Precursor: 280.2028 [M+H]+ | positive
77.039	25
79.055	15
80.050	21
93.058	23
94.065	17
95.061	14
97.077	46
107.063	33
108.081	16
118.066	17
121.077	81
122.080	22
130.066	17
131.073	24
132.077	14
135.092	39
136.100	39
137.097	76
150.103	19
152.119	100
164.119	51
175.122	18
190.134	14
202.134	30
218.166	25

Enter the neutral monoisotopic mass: 279.1947
Which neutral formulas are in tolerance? C12H26FN3O3 (-1.1 ppm), C15H25N3O2 (+3.0 ppm), C8H22FN9O (+8.6 ppm), C10H23F2N7 (-9.9 ppm); 9 CHNOPSFCl formulas within 10 ppm
Molecular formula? C15H25N3O2
Suggested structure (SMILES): CCc1cc(NCC2(OC)CCOCC2)nc(CC)n1
Which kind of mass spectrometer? Bruker timsTOF Pro 2
Which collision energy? 60 eV
